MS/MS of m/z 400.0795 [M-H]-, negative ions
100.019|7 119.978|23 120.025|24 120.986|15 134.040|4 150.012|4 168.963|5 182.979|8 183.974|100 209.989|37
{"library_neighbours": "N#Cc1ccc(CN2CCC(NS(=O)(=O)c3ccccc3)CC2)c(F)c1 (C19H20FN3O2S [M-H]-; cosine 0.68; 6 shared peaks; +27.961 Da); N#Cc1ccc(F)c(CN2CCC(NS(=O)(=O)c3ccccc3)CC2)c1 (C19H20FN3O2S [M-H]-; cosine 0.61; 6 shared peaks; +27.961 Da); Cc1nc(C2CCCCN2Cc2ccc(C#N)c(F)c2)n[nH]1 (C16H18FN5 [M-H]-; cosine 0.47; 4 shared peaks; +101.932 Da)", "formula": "C19H17ClFN5S", "class": "Piperidines / Benzylpiperidines", "smiles": "N#Cc1cc(CN2CCC(Nc3ncnc4sc(Cl)cc34)CC2)ccc1F", "instrument": "Orbitrap ID-X", "collision_energy": "60% (normalized)"}
